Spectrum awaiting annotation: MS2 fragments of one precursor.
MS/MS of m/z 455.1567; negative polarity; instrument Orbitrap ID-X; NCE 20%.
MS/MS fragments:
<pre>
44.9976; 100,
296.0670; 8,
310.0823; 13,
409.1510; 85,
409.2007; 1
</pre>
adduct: [M+HCOO]-
formula: C21H22N4O5
smiles: CC(C)(C)NC(=O)Cn1c(=O)n(Cc2ccc3c(c2)OCO3)c(=O)c2ncccc21
